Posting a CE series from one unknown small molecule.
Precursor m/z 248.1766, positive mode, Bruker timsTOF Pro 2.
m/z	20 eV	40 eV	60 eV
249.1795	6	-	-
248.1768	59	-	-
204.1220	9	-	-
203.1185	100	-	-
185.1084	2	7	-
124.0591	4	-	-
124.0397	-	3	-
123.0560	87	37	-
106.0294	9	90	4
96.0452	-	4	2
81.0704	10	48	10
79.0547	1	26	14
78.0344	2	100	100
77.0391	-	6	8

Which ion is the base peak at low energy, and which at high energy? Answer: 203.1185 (C12H15N2O+) and 78.0344 (C5H4N+), respectively.
Adduct: [M+H]+
Formula: C14H21N3O
Smiles: C1CCCC1(CNC(=O)c1ccccn1)N(C)C
